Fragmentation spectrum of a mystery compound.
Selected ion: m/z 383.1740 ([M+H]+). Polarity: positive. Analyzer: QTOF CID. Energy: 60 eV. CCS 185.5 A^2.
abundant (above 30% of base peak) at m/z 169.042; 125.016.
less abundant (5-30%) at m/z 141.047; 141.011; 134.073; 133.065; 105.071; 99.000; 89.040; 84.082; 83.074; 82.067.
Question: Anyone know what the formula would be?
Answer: C19H27ClN2O4
Question: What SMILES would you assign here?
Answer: CCN(CC(=O)O)C1CCN(C(=O)C(C)Oc2ccc(Cl)cc2C)CC1
